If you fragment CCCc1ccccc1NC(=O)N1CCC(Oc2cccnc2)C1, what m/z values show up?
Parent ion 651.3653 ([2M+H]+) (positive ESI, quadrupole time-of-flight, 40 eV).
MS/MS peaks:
[96.0454]=54; [165.1026]=21; [191.0827]=455;
[231.1501]=143; [326.1866]=1000
Collision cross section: 250.4
